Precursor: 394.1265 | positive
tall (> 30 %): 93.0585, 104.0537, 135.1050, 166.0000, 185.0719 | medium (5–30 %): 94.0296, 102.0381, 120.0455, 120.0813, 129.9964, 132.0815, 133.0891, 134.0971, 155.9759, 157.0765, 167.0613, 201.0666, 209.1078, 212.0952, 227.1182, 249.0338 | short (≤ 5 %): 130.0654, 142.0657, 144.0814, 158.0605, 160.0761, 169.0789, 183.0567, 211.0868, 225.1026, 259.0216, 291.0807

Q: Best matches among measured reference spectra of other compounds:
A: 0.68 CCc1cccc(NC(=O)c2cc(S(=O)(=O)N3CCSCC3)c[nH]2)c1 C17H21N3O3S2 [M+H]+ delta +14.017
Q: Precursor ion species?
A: [M+H]+
Q: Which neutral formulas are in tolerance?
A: C20H18F3NO4 (+1.1 ppm), C18H23N3O3S2 (+2.9 ppm), C17H26Cl2FN3S (-4.1 ppm), C10H22F2N5O7P (-8.3 ppm); 138 CHNOPSFCl formulas within 10 ppm
Q: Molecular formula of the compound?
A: C18H23N3O3S2
Q: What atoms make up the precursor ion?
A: C18H24N3O3S2+
Q: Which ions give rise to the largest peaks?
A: 185.0719 C11H9N2O+, 166.0000 C4H8NO2S2+, 135.1050 C9H13N+
Q: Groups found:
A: amide; sulfonamide; thioether; benzene ring
Q: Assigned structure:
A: O=S(=O)(c1c[nH]c(C(=O)Nc2ccccc2C(C)C)c1)N1CCSCC1
Q: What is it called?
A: N-[2-(propan-2-yl)phenyl]-4-(thiomorpholine-4-sulfonyl)-1H-pyrrole-2-carboxamide
Q: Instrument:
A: Bruker timsTOF Pro 2
Q: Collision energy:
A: 40 eV
Q: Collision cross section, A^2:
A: 202.1
